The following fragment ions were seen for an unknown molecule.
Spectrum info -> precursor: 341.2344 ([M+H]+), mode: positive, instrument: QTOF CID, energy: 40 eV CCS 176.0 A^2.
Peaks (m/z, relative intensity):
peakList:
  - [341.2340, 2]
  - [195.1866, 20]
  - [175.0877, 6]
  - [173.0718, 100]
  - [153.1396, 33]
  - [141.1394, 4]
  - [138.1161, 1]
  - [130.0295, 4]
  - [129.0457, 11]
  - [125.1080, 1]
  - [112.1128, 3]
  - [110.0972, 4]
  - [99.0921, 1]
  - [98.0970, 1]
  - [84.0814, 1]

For [M+H]+ the neutral molecule weighs 341.2344 - 1.0073 = 340.2271.
20 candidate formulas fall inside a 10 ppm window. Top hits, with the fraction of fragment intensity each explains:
C17H29FN4O2 -1.0 ppm, 37%
C20H28N4O +2.4 ppm, 100%
C10H26F2N10O +3.6 ppm, 79%
C15H28F4N4 +6.2 ppm, 37%
C13H25FN10 +6.9 ppm, 37%
Second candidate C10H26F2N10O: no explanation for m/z 195.1866. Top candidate C20H28N4O: C12H23N2+.
Highest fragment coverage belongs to C20H28N4O, which deviates by +2.4 ppm and has RDBE 9.
Explained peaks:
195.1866 C12H23N2+, loss of C8H6N2O
175.0877 C10H11N2O+, loss of C10H18N2
173.0718 C10H9N2O+, loss of C10H20N2
153.1396 C9H17N2+, loss of C11H12N2O
141.1394 C8H17N2+, loss of C12H12N2O
130.0295 C8H4NO+, loss of C12H25N3
129.0457 C8H5N2+, loss of C12H24N2O
Bond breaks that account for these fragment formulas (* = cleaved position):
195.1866 *CCN1CCN(C2CCC2)CC(C)C1
175.0877 *CCn1cnc2ccccc2c1=O
173.0718 *CCn1cnc2ccccc2c1=O
153.1396 *C1CN(*)CCN(C2CCC2)C1
The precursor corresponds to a C20H28N4O species with structure CC1CN(CCn2cnc3ccccc3c2=O)CCN(C2CCC2)C1.
